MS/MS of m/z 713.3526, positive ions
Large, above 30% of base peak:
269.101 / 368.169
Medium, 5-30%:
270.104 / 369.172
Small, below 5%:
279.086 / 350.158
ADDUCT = [2M+Na]+
NEUTRAL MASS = 345.1801
FORMULA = C17H23N5O3
FRAGMENTS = 368.169 C17H23N5NaO3+; 269.101 C12H14N4NaO2+
SMILES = O=C(N1CCCC1)C1(O)CCCN(Cc2cc(=O)n3nccc3[nH]2)C1
INSTRUMENT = Bruker timsTOF Pro 2
COLLISION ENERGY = 60 eV
CCS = 287.2
